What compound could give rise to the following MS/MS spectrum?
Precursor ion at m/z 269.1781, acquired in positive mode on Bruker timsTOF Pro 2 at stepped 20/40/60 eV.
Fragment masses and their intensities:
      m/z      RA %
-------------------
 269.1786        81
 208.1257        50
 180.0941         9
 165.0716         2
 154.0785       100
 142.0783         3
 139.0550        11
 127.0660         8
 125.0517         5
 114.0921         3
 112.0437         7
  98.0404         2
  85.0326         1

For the [M+H]+ case the neutral comes to 269.1781 - 1.0073 = 268.1708 Da.
For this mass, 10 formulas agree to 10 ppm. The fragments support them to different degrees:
C10H22F2N4O2 -1.0 ppm, 1%
C11H26FN2O2P -2.9 ppm, 1%
C13H21FN4O +3.3 ppm, 91%
C16H20N4 +7.6 ppm, 86%
C8H24N6O2S +10.0 ppm, 34%
Evidence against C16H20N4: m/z 112.0437 is matched only by C5H5FN2+ from C13H21FN4O.
Final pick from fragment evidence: C13H21FN4O, at +3.3 ppm, RDBE 5.
Fragment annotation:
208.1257 C11H15FN3+, loss of C2H7NO
180.0941 C9H11FN3+, loss of C4H11NO
154.0785 C7H9FN3+, loss of C6H13NO
127.0660 C6H8FN2+, loss of C7H14N2O
112.0437 C5H5FN2+, loss of C8H17N2O
Likely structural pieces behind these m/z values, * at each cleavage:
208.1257 *C1CCN(c2ncnc(CC)c2F)CC1
127.0660 *c1ncnc(CC)c1F
112.0437 *Cc1ncnc(*)c1F
Match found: C13H21FN4O / CCc1ncnc(N2CCC(NCCO)CC2)c1F
